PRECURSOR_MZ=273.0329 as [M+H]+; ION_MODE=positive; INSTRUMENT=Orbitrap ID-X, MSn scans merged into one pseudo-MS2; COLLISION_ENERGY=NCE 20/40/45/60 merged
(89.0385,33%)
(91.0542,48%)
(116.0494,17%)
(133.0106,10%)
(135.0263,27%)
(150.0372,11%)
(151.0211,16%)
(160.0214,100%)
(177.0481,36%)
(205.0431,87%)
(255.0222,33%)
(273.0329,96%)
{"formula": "C13H8N2O3S", "smiles": "O=C(O)c1cnc2scc(-c3ccccc3)n2c1=O"}
